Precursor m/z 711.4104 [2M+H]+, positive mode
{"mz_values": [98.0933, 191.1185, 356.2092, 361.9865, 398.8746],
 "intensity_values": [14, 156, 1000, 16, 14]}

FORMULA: C19H25N5O2
FRAGMENTS: 356.2092 C19H26N5O2+, 191.1185 C11H15N2O+
SMILES: Cc1n[nH]c(C2CCOC2CN(C)C(=O)c2ccc(C3CC3)nc2C)n1
INSTRUMENT: Bruker timsTOF Pro 2
COLLISION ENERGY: 40 eV
CCS: 280.0
